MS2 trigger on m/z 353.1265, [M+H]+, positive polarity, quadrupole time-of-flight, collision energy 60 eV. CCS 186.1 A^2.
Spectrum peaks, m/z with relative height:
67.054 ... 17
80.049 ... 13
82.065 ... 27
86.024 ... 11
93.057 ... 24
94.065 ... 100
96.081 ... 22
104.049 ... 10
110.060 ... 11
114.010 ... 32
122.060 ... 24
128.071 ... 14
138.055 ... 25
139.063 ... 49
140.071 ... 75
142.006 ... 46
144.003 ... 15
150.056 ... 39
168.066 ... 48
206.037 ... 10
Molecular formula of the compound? C17H21ClN2O4
Q: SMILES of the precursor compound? CC1CC(N2CCC(C(=O)Nc3cc(Cl)ccc3O)CC2)C(=O)O1
